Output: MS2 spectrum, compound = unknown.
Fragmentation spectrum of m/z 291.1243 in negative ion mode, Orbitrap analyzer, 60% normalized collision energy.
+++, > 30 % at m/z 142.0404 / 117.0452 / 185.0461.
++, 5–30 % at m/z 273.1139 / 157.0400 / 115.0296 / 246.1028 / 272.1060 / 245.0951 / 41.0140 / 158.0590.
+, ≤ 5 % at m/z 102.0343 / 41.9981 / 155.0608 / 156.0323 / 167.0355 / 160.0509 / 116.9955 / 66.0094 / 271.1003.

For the [M-H]- case the neutral comes to 291.1243 + 1.0073 = 292.1316 Da.
Filtering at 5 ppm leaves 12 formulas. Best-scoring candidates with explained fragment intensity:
C10H13FN10 +2.4 ppm, 60%
C17H16N4O -2.9 ppm, 99%
C9H18ClFN8 -3.8 ppm, 25%
C11H21ClF4N2 -4.7 ppm, 31%
In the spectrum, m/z 273.1139 is attributed to C17H13N4- from C17H16N4O, which C10H13FN10 cannot reproduce.
The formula C17H16N4O best accounts for the observed fragments, at -2.9 ppm and RDBE 12.
Identify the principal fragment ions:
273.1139 C17H13N4-, loss of water (H2O)
185.0461 C9H5N4O-, loss of C8H10
158.0590 C8H6N4-, loss of C9H9O
142.0404 C8H4N3-, loss of C9H11NO
102.0343 C7H4N-, loss of C10H11N3O
Fragment-to-structure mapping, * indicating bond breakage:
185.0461 *C(=O)Nc1ccccc1-c1ncn[nH]1
158.0590 *Nc1ccccc1-c1ncn[nH]1
142.0404 *c1ccccc1-c1ncn[nH]1
The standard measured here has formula C17H16N4O and structure c1(C)cc(C)cc(C(=O)Nc2ccccc2-c2ncn[nH]2)c1.
Some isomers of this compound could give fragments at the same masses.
